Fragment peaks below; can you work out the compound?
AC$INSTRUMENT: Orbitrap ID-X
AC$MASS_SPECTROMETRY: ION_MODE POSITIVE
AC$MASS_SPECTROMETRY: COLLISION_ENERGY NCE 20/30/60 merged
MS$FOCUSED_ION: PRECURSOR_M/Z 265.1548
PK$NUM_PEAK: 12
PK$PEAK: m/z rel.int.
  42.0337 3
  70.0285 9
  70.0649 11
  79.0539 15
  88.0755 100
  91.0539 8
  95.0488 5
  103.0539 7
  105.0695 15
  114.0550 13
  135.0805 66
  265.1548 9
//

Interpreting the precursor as [M+H]+ gives M = 265.1548 - 1.0073, i.e. 264.1475 Da.
A 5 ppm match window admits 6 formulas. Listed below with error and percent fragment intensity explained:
C14H20N2O3 +0.5 ppm, 100%
C7H20N8OS -2.1 ppm, 56%
C9H21ClN6O +3.7 ppm, 49%
C11H21FN2O4 -3.8 ppm, 54%
C8H21N6O2P +4.4 ppm, 88%
Best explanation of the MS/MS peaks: C14H20N2O3 (+0.5 ppm, RDBE 6).
Going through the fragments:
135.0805 C9H11O+, loss of C5H10N2O2
114.0550 C5H8NO2+, loss of C9H13NO
105.0695 C8H9+, loss of C6H12N2O3
88.0755 C4H10NO+, loss of C10H11NO2
79.0539 C6H7+, loss of C8H14N2O3
Identity: N-[(3-methoxy-5-methylphenyl)methyl]morpholine-4-carboxamide, C14H20N2O3, structure COc1cc(C)cc(CNC(=O)N2CCOCC2)c1.
